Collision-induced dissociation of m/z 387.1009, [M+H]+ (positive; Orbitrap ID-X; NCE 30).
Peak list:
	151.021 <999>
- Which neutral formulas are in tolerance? C19H18N2O5S (0.0 ppm), C11H19F5N2O5S (+0.4 ppm), C12H16ClFN10S (-4.3 ppm); 97 CHNOPSFCl formulas within 5 ppm
- Composition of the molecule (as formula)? C19H18N2O5S
- Rings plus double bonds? 12
- Give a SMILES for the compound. CSc1ccccc1C(=O)NCC1CN(c2ccc3c(c2)OCO3)C(=O)O1
